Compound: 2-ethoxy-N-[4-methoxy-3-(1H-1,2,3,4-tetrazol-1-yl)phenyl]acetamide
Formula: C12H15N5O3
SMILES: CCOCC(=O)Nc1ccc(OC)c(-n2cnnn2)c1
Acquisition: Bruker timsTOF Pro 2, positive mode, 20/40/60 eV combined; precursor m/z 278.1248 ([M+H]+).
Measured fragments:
{"data": [[131.061, 25], [132.058, 11], [133.063, 21], [146.071, 16], [161.058, 15], [162.066, 18], [163.072, 10], [164.083, 11], [174.067, 21], [175.075, 27], [176.057, 20, "C7H6N5O+"], [176.082, 23], [189.062, 15], [204.086, 20], [263.100, 11, "C11H13N5O3+"], [278.125, 100, "C12H16N5O3+"]]}
CCS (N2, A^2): 170.6
